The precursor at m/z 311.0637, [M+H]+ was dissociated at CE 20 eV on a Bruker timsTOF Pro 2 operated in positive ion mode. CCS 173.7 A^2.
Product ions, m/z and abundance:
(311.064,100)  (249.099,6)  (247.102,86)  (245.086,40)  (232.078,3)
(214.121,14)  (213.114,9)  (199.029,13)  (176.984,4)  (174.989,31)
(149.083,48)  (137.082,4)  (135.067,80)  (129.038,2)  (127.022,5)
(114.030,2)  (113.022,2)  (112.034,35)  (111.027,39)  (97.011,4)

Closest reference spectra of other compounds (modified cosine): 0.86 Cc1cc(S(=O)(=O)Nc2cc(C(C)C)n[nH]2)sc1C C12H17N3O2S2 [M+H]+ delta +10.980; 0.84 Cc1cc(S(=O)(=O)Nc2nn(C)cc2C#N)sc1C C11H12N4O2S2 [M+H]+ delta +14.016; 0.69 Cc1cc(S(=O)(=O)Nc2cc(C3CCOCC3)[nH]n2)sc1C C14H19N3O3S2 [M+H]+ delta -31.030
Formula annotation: C12H14N4O2S2
Please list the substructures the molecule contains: nitrile, sulfonamide, thiophene, pyrazole
Output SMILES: Cc1cc(S(=O)(=O)Nc2nn(C)c(C)c2C#N)sc1C
